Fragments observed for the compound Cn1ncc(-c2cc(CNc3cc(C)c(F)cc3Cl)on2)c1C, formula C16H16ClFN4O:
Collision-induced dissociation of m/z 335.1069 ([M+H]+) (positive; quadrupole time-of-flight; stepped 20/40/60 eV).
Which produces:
Peak m/z:
95.0626, 96.0690, 119.0610, 121.0763, 122.0724, 123.0669, 133.0667, 134.0722, 148.0878, 159.0254, 172.0336, 176.0828, 177.0905, 335.1079
Abundance:
4, 9, 2, 5, 20, 2, 3, 5, 18, 5, 7, 5, 36, 100
CCS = 185.8
